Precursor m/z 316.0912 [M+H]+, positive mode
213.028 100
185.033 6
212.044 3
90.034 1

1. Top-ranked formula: C13H12F3N3O3
2. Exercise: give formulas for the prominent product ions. 213.028 C9H4F3N2O+, 185.033 C8H4F3N2+
3. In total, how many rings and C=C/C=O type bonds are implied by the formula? 8
4. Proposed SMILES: O=C(NC1COCC1O)c1nc(C(F)(F)F)n2ccccc12
5. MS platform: Bruker timsTOF Pro 2
6. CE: 40 eV
7. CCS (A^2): 164.3
